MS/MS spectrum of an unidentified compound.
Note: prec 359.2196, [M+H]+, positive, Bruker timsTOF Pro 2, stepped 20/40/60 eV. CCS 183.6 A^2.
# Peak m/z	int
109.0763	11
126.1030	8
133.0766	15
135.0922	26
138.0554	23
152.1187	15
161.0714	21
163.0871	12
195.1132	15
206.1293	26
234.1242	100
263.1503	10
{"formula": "C18H26N6O2", "rdbe": "9", "smiles": "c1cnn(CCN(C)C(=O)C2CC(=O)N(CC)C2c2cnn(C)c2C)c1"}
